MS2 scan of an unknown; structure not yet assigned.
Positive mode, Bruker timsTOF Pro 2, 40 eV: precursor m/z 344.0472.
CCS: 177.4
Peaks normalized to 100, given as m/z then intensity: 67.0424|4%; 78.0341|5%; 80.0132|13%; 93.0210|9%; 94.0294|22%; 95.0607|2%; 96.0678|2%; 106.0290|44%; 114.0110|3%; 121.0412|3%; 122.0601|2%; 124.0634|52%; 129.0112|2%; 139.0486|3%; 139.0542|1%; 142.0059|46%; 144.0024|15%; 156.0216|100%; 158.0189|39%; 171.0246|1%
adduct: [M+H]+
formula: C13H14ClN3O4S
groups: amide; methoxy; aniline nitrogen; sulfonamide; benzene ring; aryl chloride
smiles: S(=O)(=O)(Nc1ccc(OC)c(Cl)c1)c1c[nH]c(C(=O)NC)c1
